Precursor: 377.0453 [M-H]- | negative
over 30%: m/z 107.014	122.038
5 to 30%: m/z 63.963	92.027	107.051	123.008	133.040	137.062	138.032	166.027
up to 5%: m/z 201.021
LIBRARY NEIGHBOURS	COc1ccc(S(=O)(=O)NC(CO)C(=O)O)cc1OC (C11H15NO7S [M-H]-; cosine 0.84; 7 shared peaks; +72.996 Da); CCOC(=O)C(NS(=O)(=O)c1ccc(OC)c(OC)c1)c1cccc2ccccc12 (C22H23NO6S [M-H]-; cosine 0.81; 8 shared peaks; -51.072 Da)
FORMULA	C16H14N2O7S
FRAGMENTS	166.027 C8H6O4-, 138.032 C7H6O3-, 137.062 C8H9O2-, 133.040 C7H5N2O-, 122.038 C7H6O2-, 107.051 C7H7O-, 92.027 C6H4O-, 63.963 O2S-
SMILES	COc1cc(S(=O)(=O)Nc2cc(C#N)ccc2O)cc(C(=O)O)c1OC
INSTRUMENT	Bruker timsTOF Pro 2
COLLISION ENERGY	60 eV
CCS	170.7
